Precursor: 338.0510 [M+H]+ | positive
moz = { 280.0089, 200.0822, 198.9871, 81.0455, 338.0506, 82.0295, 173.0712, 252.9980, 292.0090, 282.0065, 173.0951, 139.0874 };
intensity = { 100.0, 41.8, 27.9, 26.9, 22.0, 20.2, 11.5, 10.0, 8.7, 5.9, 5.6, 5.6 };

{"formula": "C14H16BrN3O2", "precursor_ion": "C14H17BrN3O2+", "smiles": "CC(CO)N(C)c1cc(Oc2ccccc2Br)ncn1", "instrument": "Bruker timsTOF Pro 2", "collision_energy": "40 eV", "ccs": "167.8"}
